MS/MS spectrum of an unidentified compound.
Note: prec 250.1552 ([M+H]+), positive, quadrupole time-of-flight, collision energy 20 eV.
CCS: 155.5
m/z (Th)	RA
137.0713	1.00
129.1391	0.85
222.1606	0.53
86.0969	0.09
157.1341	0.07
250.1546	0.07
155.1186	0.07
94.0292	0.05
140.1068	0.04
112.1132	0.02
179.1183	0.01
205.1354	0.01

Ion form [M+H]+; neutral M computed as 250.1552 - 1.0073 = 249.1479.
5 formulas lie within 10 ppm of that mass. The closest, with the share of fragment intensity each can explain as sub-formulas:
C13H19N3O2 +0.8 ppm, 99%
C10H20FN3O3 -3.8 ppm, 41%
C8H20ClN7 +4.2 ppm, 73%
C11H24NO3P -5.8 ppm, 5%
C12H24ClNO2 -6.6 ppm, 4%
Only C13H19N3O2 explains m/z 222.1606, assigning it to C12H20N3O+; C8H20ClN7 does not.
Most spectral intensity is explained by C13H19N3O2; it sits at +0.8 ppm with RDBE 6.
What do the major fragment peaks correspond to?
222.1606 C12H20N3O+, loss of carbon monoxide (CO)
157.1341 C8H17N2O+, loss of C5H3NO
137.0713 C7H9N2O+, loss of C6H11NO
129.1391 C7H17N2+, loss of C6H3NO2
86.0969 C5H12N+, loss of C8H8N2O2
Fragment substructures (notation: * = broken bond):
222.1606 *NCCN(C(=O)c1ccc[nH]1)C(*)(C)CCC
157.1341 *N1CCNC(=O)C1(C)CCC
137.0713 *CCN(*)C(=O)c1ccc[nH]1
Correct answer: CCCC1(C)C(=O)NCCN1C(=O)c1ccc[nH]1 with formula C13H19N3O2
